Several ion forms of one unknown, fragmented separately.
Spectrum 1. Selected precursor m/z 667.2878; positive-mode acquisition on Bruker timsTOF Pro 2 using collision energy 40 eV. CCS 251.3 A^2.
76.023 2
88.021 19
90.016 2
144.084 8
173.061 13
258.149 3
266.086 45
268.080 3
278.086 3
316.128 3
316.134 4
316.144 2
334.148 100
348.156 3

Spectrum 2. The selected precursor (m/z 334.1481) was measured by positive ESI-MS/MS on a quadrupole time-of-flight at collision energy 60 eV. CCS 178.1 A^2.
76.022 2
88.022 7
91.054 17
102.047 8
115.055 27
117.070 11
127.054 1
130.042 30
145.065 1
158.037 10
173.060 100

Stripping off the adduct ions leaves 333.1403 from 667.2878 as [2M+H]+, 333.1408 from 334.1481 as [M+H]+.
1. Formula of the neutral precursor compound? C18H23NO3S
2. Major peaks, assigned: from the [M+H]+ precursor, 173.060 C11H9O2+; 130.042 C9H6O+; 117.070 C9H9+; 115.055 C9H7+; 91.054 C7H7+
3. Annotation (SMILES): CCc1ccc2occ(C(=O)N3CCS(=O)C(C)(C)CC3)c2c1
4. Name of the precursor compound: 4-(5-ethyl-1-benzofuran-3-carbonyl)-7,7-dimethyl-1lambda4,4-thiazepan-1-one
